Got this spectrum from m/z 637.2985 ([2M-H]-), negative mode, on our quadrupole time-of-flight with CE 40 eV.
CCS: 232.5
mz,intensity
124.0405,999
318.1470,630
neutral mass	319.1532
formula	C16H21N3O4
fragments	318.1470 C16H20N3O4-, 124.0405 C6H6NO2-
smiles	Cc1cc(O)cc(=O)n1CCC(=O)N1CCCC2C(=O)NCC21
